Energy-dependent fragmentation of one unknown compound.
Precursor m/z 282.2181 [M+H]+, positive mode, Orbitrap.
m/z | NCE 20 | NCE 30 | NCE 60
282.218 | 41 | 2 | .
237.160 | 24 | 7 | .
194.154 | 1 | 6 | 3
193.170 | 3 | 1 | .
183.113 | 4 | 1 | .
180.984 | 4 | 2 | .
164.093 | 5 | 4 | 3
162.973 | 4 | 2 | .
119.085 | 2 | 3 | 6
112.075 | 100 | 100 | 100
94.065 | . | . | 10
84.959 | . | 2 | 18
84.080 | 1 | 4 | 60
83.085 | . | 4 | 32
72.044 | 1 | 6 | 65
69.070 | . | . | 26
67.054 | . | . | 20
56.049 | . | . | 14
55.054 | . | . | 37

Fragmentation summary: 237.160 C13H21N2O2+; 112.075 C6H10NO+; 94.065 C6H8N+; 84.080 C5H10N+; 83.085 C6H11+; 72.044 C3H6NO+; 69.070 C5H9+; 67.054 C5H7+. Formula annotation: C15H27N3O2. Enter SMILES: CN(C)C(=O)N1CCC(C(=O)NC2CCCCC2)CC1. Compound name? N4-cyclohexyl-N1,N1-dimethylpiperidine-1,4-dicarboxamide.
